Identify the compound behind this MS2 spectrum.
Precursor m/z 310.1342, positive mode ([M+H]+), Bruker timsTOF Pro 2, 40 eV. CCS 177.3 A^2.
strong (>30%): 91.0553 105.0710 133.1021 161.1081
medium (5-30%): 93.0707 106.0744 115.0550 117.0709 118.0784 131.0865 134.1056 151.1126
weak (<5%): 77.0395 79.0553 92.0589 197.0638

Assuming [M+H]+, what neutral mass results? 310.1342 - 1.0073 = 309.1269 Da.
Taking C13H19N5O2S from the 34 candidates at 10 ppm (+3.2 ppm error, RDBE 7).
Reading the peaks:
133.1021 C10H13+, loss of C3H7N5O2S
131.0865 C10H11+, loss of C3H9N5O2S
118.0784 C9H10+, loss of C4H10N5O2S
117.0709 C9H9+, loss of C4H11N5O2S
115.0550 C9H7+, loss of C4H13N5O2S
Matched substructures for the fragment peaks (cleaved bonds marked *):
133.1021 *c1ccc(C(C)(C)C)cc1
131.0865 *c1ccc(C(C)(C)C)cc1
Structure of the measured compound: 4-tert-butyl-N-[(2-methyl-2H-1,2,3,4-tetrazol-5-yl)methyl]benzene-1-sulfonamide, C13H19N5O2S, Cn1nnc(CNS(=O)(=O)c2ccc(C(C)(C)C)cc2)n1.
